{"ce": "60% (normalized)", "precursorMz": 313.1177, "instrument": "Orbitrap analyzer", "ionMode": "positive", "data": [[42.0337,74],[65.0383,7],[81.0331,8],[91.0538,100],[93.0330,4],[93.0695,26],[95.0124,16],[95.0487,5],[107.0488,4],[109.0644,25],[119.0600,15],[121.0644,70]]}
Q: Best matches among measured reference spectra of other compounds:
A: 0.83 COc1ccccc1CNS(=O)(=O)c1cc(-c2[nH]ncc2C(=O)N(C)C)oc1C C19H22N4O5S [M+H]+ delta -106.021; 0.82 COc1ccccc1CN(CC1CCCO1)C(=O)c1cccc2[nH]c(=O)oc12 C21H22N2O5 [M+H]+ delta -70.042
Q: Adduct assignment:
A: [M+H]+
Q: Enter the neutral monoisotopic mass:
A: 312.1110
Q: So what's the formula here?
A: C17H16N2O4
Q: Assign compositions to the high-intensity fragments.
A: 121.0644 C8H9O+; 91.0538 C7H7+; 42.0337 C2H4N+
Q: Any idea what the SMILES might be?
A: Cc1ccccc1OCC(=O)NCc1cc(-c2ccco2)on1
